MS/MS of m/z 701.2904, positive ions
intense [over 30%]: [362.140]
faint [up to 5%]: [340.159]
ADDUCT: [2M+Na]+
FORMULA: C17H25NO4S
FRAGMENTS: 362.140 C17H25NNaO4S+
INSTRUMENT: Bruker timsTOF Pro 2
COLLISION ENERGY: 20 eV
CCS: 251.5
